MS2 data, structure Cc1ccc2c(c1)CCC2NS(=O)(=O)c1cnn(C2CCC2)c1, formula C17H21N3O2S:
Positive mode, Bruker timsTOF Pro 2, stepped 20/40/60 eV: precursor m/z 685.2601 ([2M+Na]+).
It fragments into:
#mass	Relative intensity
131.086	0.039
224.047	0.188
354.125	1.000
